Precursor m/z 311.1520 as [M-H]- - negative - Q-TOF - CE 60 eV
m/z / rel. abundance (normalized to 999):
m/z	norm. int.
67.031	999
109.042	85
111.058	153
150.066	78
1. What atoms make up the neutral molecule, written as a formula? C17H20N4O2
2. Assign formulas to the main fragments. 150.066 C7H8N3O-, 109.042 C5H5N2O-, 67.031 C3H3N2-
3. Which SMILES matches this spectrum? O=C(NC1CCN(C(=O)CCc2ccccc2)C1)c1cc[nH]n1
4. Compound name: N-[1-(3-phenylpropanoyl)pyrrolidin-3-yl]-1H-pyrazole-3-carboxamide
